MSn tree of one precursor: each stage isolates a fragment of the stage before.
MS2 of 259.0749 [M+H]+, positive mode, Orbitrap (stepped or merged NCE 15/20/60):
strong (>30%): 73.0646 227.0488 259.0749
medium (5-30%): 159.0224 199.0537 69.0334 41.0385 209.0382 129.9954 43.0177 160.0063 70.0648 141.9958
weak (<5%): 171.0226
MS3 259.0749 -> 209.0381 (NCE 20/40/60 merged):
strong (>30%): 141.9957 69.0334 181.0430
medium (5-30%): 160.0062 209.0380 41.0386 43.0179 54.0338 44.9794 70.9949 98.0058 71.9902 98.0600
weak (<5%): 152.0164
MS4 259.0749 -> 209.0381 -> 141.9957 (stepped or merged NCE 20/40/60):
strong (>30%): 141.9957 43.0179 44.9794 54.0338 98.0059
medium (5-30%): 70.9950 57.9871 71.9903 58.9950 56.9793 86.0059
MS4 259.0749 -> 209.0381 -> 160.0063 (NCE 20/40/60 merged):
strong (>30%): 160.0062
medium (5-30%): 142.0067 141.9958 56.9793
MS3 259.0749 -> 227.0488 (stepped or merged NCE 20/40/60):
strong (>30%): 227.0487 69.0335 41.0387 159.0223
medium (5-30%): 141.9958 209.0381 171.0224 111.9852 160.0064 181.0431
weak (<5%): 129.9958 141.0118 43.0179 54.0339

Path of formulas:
C10H15N2O4S+ -(CH6O2)-> C9H9N2O2S+ -(C4H5N)-> C5H4NO2S+
C10H15N2O4S+ -(CH4O)-> C9H11N2O3S+
Empirical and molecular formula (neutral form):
C10H14N2O4S
Annotated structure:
COC(C)(C)C(=O)NCc1nc(C(=O)O)cs1
